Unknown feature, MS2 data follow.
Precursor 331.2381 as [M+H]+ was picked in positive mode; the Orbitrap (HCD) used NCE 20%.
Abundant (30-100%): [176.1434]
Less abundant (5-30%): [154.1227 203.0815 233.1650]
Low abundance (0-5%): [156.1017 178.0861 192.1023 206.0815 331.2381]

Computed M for [M+H]+: 331.2381 - 1.0073 = 330.2308
Even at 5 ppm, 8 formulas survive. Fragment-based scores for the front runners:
C20H30N2O2 +0.3 ppm, 98%
C10H28F2N8O2 +1.5 ppm, 71%
C13H30N8S -1.8 ppm, 70%
C15H31ClN6 +2.9 ppm, 16%
C13H27FN8O +5.0 ppm, 87%
Since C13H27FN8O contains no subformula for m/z 156.1017, and C20H30N2O2 yields C8H14NO2+, the latter is preferred.
In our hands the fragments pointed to C20H30N2O2: +0.3 ppm, RDBE 7.
Interpretation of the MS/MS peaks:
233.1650 C14H21N2O+, loss of C6H10O
192.1023 C11H14NO2+, loss of C9H17N
176.1434 C12H18N+, loss of C8H13NO2
156.1017 C8H14NO2+, loss of C12H17N
Structural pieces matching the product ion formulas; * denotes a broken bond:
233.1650 *NCC(=O)N1CCCC1CCc1ccccc1
176.1434 *N1CCCC1CCc1ccccc1
156.1017 *C(=O)CNC(=O)CC(C)(C)C
Solution: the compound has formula C20H30N2O2 and SMILES CC(C)(C)CC(=O)NCC(=O)N1CCCC1CCc1ccccc1.
